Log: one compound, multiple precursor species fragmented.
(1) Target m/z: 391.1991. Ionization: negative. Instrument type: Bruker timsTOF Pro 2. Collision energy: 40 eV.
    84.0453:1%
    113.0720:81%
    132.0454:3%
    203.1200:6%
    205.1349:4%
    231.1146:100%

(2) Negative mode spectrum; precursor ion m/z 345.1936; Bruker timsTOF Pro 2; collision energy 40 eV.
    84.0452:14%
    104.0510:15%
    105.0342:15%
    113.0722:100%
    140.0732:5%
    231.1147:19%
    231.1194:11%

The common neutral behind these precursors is 346.2009 from 391.1991 as [M+HCOO]-, 346.2009 from 345.1936 as [M-H]-.
- So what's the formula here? C18H26N4O3
- Which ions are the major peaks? from the [M-H]- precursor, 231.1147 C13H15N2O2-; 113.0722 C5H9N2O-; 105.0342 C7H5O-; 104.0510 C7H6N-; 84.0452 C4H6NO-
- Canonical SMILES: C(=O)(NCc1cccc(C(=O)NC(C)CC)c1)N1CCNC(=O)CC1
